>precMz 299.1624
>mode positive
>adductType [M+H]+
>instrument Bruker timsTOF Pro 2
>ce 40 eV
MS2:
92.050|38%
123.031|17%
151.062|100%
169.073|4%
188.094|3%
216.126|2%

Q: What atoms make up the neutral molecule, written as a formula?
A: C15H18N6O
Q: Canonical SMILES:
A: O=C(c1nc2n(n1)CCCN2)N(Cc1cccnc1)C1CC1
